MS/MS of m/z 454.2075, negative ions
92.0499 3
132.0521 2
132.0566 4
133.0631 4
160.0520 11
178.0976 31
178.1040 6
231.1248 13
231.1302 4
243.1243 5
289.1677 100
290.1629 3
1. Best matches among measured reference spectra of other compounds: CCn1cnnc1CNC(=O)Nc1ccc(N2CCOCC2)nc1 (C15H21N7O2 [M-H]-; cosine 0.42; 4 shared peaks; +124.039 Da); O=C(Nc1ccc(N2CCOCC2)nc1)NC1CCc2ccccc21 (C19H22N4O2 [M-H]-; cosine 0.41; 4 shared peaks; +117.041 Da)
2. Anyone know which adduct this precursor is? [M+HCOO]-
3. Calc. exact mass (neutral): 409.2114
4. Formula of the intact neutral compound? C22H27N5O3
5. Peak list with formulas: 289.1677 C15H21N4O2-, 231.1248 C12H15N4O-, 178.0976 C9H12N3O-
6. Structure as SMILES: O=C(Nc1ccc(N2CCOCC2)nc1)C1CCN(C(=O)Nc2ccccc2)CC1
7. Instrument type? Bruker timsTOF Pro 2
8. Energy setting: 60 eV
9. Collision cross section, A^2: 221.6
